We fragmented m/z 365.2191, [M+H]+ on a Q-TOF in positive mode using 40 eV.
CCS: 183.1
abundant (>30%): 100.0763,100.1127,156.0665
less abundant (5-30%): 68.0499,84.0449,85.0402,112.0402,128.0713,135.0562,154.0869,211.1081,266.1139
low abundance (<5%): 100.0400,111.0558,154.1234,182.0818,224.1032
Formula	C18H28N4O4
Smiles	CCC(CC)N1CC(C(=O)N2CC(OC)CC2c2nnc(C)o2)CC1=O
Name	4-[(2R,4R)-4-methoxy-2-(5-methyl-1,3,4-oxadiazol-2-yl)pyrrolidine-1-carbonyl]-1-(pentan-3-yl)pyrrolidin-2-one
